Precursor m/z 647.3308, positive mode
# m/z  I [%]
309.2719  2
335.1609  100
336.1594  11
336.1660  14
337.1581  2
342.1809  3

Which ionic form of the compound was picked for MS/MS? [2M+Na]+. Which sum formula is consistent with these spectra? C16H20N6O. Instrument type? Bruker timsTOF Pro 2. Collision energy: stepped 20/40/60 eV.
